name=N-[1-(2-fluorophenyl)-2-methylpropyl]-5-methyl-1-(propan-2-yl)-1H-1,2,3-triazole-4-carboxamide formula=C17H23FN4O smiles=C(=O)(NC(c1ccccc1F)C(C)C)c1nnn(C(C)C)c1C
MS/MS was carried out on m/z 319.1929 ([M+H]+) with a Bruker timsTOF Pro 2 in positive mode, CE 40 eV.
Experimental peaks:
83.030 (22), 84.082 (39), 109.046 (999), 110.036 (24), 123.061 (44), 152.083 (86)
CCS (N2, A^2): 176.9
